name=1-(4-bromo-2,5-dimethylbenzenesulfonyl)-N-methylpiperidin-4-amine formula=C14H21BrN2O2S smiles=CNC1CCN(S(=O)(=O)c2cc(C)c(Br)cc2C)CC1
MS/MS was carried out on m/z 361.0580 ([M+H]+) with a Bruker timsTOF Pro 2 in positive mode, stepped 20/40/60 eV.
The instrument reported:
strong (>30%): 104.063 182.981 246.943 361.058
medium (5-30%): 78.047 103.055 210.987 275.970 330.016
weak (<5%): 77.039 82.066
